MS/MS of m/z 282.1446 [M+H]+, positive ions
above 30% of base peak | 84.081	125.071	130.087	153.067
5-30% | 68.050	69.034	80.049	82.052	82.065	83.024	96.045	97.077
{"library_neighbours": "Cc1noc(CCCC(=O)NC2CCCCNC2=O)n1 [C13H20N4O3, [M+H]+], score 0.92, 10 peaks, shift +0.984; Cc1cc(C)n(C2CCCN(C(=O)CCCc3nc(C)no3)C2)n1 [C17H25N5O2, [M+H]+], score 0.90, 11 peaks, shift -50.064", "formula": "C13H19N3O4", "fragments": "153.067 C7H9N2O2+; 130.087 C6H12NO2+; 125.071 C6H9N2O+; 84.081 C5H10N+; 83.024 C3H3N2O+", "diagnostic_ions": "84.081 = tetrahydropyridinium (piperidine type)", "groups": "carboxylic acid; amide; piperidine", "smiles": "Cc1noc(CCCC(=O)N2CCCCC2C(=O)O)n1", "instrument": "Bruker timsTOF Pro 2", "collision_energy": "40 eV", "ccs": "162.0"}
